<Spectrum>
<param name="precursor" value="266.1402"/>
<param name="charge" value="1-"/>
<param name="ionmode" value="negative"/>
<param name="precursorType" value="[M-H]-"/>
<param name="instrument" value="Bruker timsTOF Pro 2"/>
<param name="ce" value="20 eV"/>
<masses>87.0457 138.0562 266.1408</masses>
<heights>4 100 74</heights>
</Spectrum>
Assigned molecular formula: C14H21NO4. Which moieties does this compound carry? carboxylic acid, amide, furan. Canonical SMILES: CCc1ccc(C(=O)NC(C)(C)C(C)(C)C(=O)O)o1.
